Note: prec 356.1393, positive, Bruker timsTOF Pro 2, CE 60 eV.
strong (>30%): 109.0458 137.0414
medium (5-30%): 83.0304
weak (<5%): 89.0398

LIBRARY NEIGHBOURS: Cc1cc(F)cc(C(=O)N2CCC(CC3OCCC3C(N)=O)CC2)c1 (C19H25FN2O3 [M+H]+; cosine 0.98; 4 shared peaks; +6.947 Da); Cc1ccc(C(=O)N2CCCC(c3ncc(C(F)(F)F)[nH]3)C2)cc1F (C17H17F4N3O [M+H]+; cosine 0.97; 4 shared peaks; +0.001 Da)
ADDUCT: [M+H]+
NEUTRAL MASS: 355.1308
FORMULA: C17H17F4N3O
FRAGMENTS: 137.0414 C8H6FO+
RDBE: 9
SMILES: Cc1cc(C(=O)N2CCCC(c3ncc(C(F)(F)F)[nH]3)C2)ccc1F
